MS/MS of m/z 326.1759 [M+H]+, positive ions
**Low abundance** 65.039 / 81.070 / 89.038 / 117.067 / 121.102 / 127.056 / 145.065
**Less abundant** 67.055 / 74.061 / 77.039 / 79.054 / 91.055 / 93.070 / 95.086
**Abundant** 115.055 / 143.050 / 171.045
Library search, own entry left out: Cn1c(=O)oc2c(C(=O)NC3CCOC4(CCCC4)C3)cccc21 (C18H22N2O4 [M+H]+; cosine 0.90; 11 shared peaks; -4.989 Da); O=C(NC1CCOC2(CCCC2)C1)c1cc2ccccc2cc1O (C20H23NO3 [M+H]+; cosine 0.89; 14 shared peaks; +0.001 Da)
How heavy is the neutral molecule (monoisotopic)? 325.1678
Which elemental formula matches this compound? C20H23NO3
Key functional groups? amide; phenol; benzene ring
Identify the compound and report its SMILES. O=C(NC1CCOC2(CCCC2)C1)c1ccc2ccccc2c1O
Instrument: Bruker timsTOF Pro 2
Energy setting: 60 eV
CCS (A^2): 178.6
